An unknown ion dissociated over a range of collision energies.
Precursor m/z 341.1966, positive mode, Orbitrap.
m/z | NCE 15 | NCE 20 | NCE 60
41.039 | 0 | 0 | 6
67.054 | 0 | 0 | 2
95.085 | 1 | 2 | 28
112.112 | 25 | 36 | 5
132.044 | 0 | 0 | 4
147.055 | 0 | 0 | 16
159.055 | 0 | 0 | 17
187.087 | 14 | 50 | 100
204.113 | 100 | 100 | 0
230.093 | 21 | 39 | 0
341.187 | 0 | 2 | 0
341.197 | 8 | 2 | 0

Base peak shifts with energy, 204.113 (C11H14N3O+) first, then 187.087 (C11H11N2O+) at the top of the ramp.
Precursor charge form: [M+H]+. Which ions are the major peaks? 230.093 C12H12N3O2+; 204.113 C11H14N3O+; 187.087 C11H11N2O+; 159.055 C9H7N2O+; 147.055 C8H7N2O+; 112.112 C7H14N+; 95.085 C7H11+. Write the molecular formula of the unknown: C19H24N4O2. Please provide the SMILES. CC(Cn1ncc2ccccc2c1=O)NC(=O)NC1CC2CCC1C2.
